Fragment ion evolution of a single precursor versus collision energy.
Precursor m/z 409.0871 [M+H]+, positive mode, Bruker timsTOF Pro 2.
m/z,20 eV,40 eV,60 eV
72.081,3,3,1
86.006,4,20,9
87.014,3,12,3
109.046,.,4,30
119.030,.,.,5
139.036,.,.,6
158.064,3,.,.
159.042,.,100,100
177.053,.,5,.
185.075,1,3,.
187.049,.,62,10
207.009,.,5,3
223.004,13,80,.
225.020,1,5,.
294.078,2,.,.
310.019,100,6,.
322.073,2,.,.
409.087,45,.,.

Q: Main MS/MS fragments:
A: 310.019 C11H11F3NO2S2+; 87.014 C3H5NS+; 86.006 C3H4NS+
Q: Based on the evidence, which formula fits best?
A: C16H19F3N2O3S2
Q: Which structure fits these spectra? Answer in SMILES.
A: N(C)(C(=O)C1CSCN1S(=O)(=O)c1ccc(C)c(C(F)(F)F)c1)C1CC1
